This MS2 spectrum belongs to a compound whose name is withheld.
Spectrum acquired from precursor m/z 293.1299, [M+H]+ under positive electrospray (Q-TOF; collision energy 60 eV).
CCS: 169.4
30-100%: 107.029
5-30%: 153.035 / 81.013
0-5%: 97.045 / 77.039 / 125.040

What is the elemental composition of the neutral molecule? C15H17FN2O3
Connectivity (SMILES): O=C1NCC2C1CCCN2C(=O)c1ccc(CO)c(F)c1
